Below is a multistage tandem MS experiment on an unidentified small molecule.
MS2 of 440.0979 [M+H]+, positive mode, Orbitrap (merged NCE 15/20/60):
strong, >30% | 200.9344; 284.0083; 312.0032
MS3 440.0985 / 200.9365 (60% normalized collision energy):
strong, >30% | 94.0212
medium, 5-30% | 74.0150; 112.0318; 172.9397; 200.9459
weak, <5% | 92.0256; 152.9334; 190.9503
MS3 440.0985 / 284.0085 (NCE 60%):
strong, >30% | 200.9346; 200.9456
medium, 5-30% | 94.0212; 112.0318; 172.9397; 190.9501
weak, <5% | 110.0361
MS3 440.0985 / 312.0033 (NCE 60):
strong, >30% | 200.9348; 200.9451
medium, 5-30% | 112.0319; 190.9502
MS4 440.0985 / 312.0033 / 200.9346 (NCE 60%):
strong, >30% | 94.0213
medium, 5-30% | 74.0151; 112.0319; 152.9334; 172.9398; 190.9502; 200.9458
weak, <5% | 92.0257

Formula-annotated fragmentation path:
C19H24BrFN3O3+, minus C7H12N2O2 gives C12H12BrFNO+
C19H24BrFN3O3+, minus C6H12N2O gives C13H12BrFNO2+, minus C6H9NO gives C7H3BrFO+
Question: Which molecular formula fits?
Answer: C19H23BrFN3O3
Question: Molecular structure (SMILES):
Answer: CC1CCNC(=O)C1NC(=O)C1CCCCN1C(=O)c1ccc(Br)c(F)c1
